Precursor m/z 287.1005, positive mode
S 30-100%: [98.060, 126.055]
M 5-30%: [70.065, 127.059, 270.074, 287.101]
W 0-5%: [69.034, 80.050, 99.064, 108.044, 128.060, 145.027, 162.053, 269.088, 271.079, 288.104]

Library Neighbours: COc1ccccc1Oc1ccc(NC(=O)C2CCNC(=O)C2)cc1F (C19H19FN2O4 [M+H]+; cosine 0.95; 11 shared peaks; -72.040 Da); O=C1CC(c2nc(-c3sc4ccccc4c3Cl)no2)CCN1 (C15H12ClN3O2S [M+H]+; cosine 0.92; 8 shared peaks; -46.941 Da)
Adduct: [M+H]+
Formula: C13H13F3N2O2
Groups: amide; lactam; benzene ring; trifluoromethyl
Smiles: O=C(Nc1cccc(C(F)(F)F)c1)C1CCNC(=O)C1
Instrument: Bruker timsTOF Pro 2
Collision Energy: 20/40/60 eV combined
Ccs: 168.8
